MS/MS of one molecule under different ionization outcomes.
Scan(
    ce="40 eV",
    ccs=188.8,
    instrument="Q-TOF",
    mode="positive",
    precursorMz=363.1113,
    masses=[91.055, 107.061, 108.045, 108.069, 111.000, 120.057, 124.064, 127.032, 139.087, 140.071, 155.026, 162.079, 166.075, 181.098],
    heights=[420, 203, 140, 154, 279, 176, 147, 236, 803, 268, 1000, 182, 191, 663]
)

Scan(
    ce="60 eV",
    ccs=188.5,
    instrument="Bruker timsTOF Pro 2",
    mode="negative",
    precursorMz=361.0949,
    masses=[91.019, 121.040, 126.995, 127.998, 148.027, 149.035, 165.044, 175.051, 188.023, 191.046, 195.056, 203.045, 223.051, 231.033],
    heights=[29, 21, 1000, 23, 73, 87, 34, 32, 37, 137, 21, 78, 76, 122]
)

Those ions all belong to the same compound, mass 362.1040 from 363.1113 as [M+H]+, 362.1022 from 361.0949 as [M-H]-.
Question: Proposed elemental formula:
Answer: C18H19ClN2O4
Question: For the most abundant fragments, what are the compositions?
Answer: from the [M-H]- precursor, 191.046 C9H7N2O3-, 175.051 C9H7N2O2-, 126.995 C6H4ClO-
Question: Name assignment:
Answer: 2-(3-chlorophenoxy)-N-(5-acetamido-2-methoxyphenyl)propanamide
Question: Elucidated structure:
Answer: c1c(Cl)cccc1OC(C)C(=O)Nc1cc(NC(C)=O)ccc1OC
